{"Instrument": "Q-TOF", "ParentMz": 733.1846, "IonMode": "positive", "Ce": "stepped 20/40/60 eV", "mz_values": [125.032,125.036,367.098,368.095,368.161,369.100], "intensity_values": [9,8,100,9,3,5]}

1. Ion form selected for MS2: [2M+H]+
2. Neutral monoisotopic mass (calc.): 366.0895
3. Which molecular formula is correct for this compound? C16H16ClFN4O3
4. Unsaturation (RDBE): 10
5. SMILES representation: n1(C)nc(C(=O)N2CCN(C(=O)c3ccc(Cl)cc3F)CC2)cc1O
